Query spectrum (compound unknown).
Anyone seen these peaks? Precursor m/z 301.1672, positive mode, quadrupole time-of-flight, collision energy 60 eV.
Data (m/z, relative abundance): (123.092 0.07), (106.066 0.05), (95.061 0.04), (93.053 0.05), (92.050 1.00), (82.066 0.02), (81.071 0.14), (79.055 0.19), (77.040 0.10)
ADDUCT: [M+H]+
FORMULA: C16H20N4O2
SMILES: Cc1cccc(C(=O)NC2(c3noc(C)n3)CCCCC2)n1
